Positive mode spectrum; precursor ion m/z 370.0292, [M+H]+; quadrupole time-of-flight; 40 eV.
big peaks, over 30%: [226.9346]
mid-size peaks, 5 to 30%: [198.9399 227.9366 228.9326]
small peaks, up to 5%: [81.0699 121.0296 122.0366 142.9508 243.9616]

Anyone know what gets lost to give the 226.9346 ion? C7H13NO2. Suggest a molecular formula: C15H16BrNO5. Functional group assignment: carboxylic acid, amide, benzene ring, aryl bromide. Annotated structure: C(=O)(NC1CCC(C(=O)O)CC1)c1cc2c(cc1Br)OCO2.
